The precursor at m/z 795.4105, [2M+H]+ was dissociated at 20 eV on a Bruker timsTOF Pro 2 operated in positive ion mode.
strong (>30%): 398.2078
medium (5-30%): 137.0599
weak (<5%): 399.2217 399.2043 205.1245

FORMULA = C22H27N3O4
FRAGMENTS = 398.2078 C22H28N3O4+, 137.0599 C8H9O2+
SMILES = COc1cc(CNC(=O)c2ncoc2C2C3CNC2C3)ccc1OC1CCCC1
